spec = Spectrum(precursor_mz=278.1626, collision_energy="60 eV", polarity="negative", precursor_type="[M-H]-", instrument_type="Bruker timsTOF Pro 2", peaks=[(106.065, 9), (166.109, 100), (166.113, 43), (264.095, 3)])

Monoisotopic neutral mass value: 279.1695. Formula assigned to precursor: C13H20N5O2-. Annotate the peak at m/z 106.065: C7H8N-. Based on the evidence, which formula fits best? C13H21N5O2. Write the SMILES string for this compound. O=C(CC1(O)CCC1)N1CCCCC1Cc1nn[nH]n1.
